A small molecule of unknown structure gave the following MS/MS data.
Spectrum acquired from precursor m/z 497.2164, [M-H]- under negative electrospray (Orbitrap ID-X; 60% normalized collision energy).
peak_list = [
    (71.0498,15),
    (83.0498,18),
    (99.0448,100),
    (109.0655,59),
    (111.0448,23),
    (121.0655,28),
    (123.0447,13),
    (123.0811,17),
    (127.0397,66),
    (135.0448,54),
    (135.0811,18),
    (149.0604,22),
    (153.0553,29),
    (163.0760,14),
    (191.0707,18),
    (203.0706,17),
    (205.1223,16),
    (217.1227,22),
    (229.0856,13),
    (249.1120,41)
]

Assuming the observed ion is [M-H]-, M is 497.2164 + 1.0073 = 498.2237 Da.
Mass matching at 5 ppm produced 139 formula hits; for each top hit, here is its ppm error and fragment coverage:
C19H33F3N6O4S +0.1 ppm, 100%
C21H31FN6O7 -0.3 ppm, 100%
C29H35FO4S -0.7 ppm, 100%
C22H35N4O7P -1.3 ppm, 100%
C28H34O8 -3.4 ppm, 100%
Parsimony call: C28H34O8 (-3.4 ppm, RDBE 12) beats C21H31FN6O7, which covers the fragments equally but needs more heteroatom kinds.
Fragment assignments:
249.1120 C14H17O4-, loss of C14H16O4
135.0448 C8H7O2-, loss of C20H26O6
127.0397 C6H7O3-, loss of C22H26O5
109.0655 C7H9O-, loss of C21H24O7
99.0448 C5H7O2-, loss of C23H26O6
Thus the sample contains Dihydrotrichotetronine (C28H34O8), drawn as CC=CC=CC(O)=C1C(=O)C2(C)C(=O)C(C)(O)C1C(C1(C)OC(=O)C(C)=C1O)C2C(=O)CCC=CC.
NP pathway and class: Polyketides / Aromatic polyketides
Organisms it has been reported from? Trichoderma citrinoviride
